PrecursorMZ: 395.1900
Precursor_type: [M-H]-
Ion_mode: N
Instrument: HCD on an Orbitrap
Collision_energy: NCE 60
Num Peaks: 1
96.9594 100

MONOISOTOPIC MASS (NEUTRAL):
396.1970
What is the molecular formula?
C21H32O5S
Which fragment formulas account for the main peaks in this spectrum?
96.9594 HO4S-
Diagnostic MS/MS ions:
96.9594 = hydrogen sulfate
How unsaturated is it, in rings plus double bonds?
6
Into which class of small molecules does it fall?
Sulfated steroids
Identify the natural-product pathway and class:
Terpenoids > Steroids > Pregnane steroids
Inferred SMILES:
CC(=O)C1CCC2C3CC=C4CC(OS(=O)(=O)O)CCC4(C)C3CCC12C
Annotated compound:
pregnenolone sulfate
What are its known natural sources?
Homo sapiens
